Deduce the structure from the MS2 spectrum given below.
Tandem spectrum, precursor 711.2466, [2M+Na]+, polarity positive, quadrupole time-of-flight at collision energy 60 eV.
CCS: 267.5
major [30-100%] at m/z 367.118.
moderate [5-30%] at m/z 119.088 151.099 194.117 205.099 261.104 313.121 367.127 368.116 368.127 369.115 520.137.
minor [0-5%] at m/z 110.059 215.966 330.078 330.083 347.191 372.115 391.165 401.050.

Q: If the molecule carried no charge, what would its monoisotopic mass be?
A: 344.1285
Q: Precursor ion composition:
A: C34H34F2N8NaO6+
Q: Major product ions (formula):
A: 367.118 C17H17FN4NaO3+; 110.059 C6H8NO+
Q: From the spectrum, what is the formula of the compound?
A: C17H17FN4O3
Q: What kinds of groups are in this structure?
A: amide; benzene ring; pyrazole; aryl fluoride
Q: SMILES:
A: c1c(O)c(C(=O)NCc2c(C)noc2C)nn1-c1ccc(F)cc1C
